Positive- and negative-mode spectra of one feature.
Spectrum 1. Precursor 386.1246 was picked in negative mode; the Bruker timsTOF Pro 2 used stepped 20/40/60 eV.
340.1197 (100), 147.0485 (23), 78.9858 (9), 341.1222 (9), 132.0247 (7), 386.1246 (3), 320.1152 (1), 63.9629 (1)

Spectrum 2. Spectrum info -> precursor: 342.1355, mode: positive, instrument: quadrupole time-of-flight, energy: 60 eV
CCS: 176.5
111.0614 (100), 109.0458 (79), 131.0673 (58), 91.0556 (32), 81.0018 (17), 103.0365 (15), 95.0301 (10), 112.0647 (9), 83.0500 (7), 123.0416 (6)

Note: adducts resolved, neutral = 341.1264 from 386.1246 as [M+HCOO]-; 341.1282 from 342.1355 as [M+H]+.
FORMULA: C14H22F3NO3S
FRAGMENTS: from the [M+HCOO]- precursor, 340.1197 C14H21F3NO3S-; 147.0485 C6H11O2S-; 78.9858 CH3O2S-
SMILES: CS(=O)(=O)CC1(CC(=O)NC2CCC(C(F)(F)F)CC2)CC1
